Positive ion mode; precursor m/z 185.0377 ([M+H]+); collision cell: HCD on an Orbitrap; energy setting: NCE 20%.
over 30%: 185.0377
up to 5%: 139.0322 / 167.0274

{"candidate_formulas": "C7H8N2O2S (-1.2 ppm), C5H2F2N6 (-2.6 ppm), C4H6F2N2O4 (+4.7 ppm); 6 CHNOPSFCl formulas within 5 ppm", "formula": "C7H8N2O2S", "rdbe": "5", "name": "2-(cyclopropylamino)-1,3-thiazole-4-carboxylic acid", "smiles": "O=C(O)c1csc(NC2CC2)n1"}
